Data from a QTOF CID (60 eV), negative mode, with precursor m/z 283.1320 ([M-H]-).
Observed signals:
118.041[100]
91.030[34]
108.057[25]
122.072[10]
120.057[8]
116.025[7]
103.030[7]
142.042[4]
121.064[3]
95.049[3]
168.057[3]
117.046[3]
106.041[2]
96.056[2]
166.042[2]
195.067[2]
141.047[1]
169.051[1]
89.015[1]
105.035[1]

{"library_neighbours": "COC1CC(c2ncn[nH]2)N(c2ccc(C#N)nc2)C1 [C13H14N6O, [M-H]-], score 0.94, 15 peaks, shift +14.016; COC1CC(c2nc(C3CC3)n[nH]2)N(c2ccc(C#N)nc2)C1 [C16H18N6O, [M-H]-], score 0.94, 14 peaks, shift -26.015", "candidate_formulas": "C14H16N6O (+2.5 ppm), C10H21FN2O6 (+3.2 ppm), C13H20N2O5 (+7.2 ppm); 26 CHNOPSFCl formulas within 10 ppm", "formula": "C14H16N6O", "fragments": "118.041 C6H4N3-, 108.057 C5H6N3-, 91.030 C5H3N2-", "groups": "methoxy, nitrile, pyridine, pyrrolidine", "smiles": "COC1CC(c2nc(C)n[nH]2)N(c2ccc(C#N)nc2)C1"}
